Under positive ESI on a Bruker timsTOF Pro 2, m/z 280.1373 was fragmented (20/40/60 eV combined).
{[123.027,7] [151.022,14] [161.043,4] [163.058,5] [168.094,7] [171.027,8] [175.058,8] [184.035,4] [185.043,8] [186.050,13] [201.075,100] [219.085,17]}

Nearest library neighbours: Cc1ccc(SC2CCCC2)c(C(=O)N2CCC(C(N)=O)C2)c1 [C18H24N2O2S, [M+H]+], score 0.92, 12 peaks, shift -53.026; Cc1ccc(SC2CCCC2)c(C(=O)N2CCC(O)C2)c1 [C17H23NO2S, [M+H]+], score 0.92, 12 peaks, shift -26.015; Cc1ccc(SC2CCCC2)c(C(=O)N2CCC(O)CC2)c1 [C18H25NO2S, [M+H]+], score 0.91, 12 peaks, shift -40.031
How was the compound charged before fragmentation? [M+H]+
Monoisotopic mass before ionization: 279.1293
Neutral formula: C15H21NO2S
What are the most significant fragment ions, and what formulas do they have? 219.085 C13H15OS+, 201.075 C13H13S+, 151.022 C8H7OS+
In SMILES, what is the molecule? Cc1ccc(SC2CCCC2)c(C(=O)NCCO)c1
What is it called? 2-(cyclopentylsulfanyl)-N-(2-hydroxyethyl)-5-methylbenzamide
